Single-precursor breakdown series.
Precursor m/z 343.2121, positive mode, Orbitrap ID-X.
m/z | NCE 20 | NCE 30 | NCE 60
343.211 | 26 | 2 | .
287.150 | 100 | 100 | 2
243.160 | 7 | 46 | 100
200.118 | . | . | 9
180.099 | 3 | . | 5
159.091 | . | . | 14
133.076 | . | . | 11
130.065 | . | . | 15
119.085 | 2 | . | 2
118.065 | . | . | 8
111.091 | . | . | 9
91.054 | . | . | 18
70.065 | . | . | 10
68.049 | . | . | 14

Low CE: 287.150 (C15H19N4O2+) most intense. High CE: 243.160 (C14H19N4+) most intense.
Q: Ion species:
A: [M+H]+
Q: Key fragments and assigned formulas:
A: 287.150 C15H19N4O2+; 243.160 C14H19N4+; 159.091 C10H11N2+; 133.076 C8H9N2+; 70.065 C4H8N+; 68.049 C4H6N+
Q: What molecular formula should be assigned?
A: C19H26N4O2
Q: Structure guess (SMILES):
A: Cc1cc(N2CCN(C(=O)OC(C)(C)C)CC2)n(-c2ccccc2)n1
